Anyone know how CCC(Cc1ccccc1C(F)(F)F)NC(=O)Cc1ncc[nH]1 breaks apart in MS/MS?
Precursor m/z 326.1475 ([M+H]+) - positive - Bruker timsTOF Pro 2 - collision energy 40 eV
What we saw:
strong (>30%): 159.0423 [C8H6F3+] 81.0458
medium (5-30%): 109.0420 108.0565 131.0863 161.0773 126.0670 [C5H8N3O+] 178.1038
CCS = 170.6
